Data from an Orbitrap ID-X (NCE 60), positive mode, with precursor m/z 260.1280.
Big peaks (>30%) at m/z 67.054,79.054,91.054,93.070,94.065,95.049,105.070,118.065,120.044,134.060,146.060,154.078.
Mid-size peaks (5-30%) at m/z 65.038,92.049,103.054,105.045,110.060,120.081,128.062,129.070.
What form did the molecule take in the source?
[M+H-H2O]+
Which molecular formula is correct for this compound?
C15H19NO4
Interpreted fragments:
120.044 C7H6NO+; 105.070 C8H9+; 95.049 C6H7O+; 91.054 C7H7+; 79.054 C6H7+
What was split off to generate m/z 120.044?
C8H12O2
Total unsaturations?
7
2D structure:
CC(=CC(=O)CC12C(=O)OC3(C)CCC1CC32)C(N)=O
Any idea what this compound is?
Pinthunamide
